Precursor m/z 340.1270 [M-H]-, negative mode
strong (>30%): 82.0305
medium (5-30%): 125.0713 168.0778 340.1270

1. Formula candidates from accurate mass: C9H15F4N9O (+2.1 ppm), C16H18F3N3O2 (-2.4 ppm), C11H16FN9O3 (-5.1 ppm), C18H25Cl2NO (+8.7 ppm); 57 CHNOPSFCl formulas within 10 ppm
2. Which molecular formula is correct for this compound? C16H18F3N3O2
3. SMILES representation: Cc1cc(CN(C)C(=O)NC(Cc2ccccc2)C(F)(F)F)no1
4. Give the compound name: 3-methyl-3-[(5-methyl-1,2-oxazol-3-yl)methyl]-1-(1,1,1-trifluoro-3-phenylpropan-2-yl)urea
5. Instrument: Bruker timsTOF Pro 2
6. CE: 20/40/60 eV combined
7. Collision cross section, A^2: 174.0
